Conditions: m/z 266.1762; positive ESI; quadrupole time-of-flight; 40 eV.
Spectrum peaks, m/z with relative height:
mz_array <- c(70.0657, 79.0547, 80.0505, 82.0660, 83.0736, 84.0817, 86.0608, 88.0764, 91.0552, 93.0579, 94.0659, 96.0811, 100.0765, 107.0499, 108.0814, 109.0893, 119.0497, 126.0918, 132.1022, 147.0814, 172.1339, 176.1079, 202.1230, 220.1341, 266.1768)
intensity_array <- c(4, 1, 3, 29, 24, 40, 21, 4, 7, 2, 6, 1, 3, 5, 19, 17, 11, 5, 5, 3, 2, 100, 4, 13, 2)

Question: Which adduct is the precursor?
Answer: [M+H]+
Question: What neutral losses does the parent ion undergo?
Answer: C2H6O (ethanol) to 220.1341
Question: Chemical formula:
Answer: C15H23NO3
Question: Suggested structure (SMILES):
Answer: CCOCC(O)CN1CCC(Oc2ccccc2)C1
